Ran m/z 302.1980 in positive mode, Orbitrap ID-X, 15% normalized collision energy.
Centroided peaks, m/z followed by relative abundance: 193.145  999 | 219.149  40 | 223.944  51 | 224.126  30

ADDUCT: [M+H]+
FORMULA: C16H23N5O
SMILES: C1CC(COc2ncccc2C)CCN1Cc1nncn1C
